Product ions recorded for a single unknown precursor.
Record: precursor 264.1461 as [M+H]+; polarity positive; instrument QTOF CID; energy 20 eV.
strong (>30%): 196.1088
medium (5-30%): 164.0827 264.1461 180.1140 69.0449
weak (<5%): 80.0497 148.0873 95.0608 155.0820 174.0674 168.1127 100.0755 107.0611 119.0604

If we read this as [M+H]+, the neutral should be 264.1461 - 1.0073 = 263.1388 Da.
formula_candidates=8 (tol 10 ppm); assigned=C12H17N5O2; error=+2.3 ppm; rdbe=7
Interpreting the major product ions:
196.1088 C9H14N3O2+, loss of C3H4N2
180.1140 C9H14N3O+, loss of C3H4N2O
164.0827 C8H10N3O+, loss of C4H8N2O
69.0449 C3H5N2+, loss of C9H13N3O2
For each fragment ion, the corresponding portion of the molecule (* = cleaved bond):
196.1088 *C1CC(OC)CN1Cc1nc(C)no1
180.1140 *CN1CC(OC)CC1c1ncc[nH]1
164.0827 *N1CC(OC)CC1c1ncc[nH]1
69.0449 *c1ncc[nH]1
Pretty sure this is COC1CC(c2ncc[nH]2)N(Cc2nc(C)no2)C1 - formula checks out as C12H17N5O2.
